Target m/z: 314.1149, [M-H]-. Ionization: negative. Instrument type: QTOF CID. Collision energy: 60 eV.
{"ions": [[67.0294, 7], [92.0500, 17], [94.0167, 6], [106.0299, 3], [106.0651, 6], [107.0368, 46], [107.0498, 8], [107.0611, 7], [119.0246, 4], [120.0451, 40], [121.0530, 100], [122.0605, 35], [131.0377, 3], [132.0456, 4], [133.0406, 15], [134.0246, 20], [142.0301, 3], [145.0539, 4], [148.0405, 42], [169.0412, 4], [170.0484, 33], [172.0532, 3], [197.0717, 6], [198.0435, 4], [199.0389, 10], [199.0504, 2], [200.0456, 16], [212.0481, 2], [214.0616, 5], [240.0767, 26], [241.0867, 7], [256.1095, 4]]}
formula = C16H17N3O4
smiles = c1(C)cc(OCC(=O)O)ccc1NC(=O)c1cnn(C2CC2)c1
